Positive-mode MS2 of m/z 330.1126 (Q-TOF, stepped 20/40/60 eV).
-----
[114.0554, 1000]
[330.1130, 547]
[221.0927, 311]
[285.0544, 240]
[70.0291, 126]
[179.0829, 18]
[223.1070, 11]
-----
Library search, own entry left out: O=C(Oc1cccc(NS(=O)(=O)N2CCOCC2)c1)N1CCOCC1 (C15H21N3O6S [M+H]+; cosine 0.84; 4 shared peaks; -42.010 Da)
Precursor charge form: [M+H]+
Formula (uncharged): C13H19N3O5S
Substructure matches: aniline nitrogen, sulfonamide, carbamate, benzene ring, morpholine
In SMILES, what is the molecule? O=C(Oc1cccc(NS(=O)(=O)N(C)C)c1)N1CCOCC1
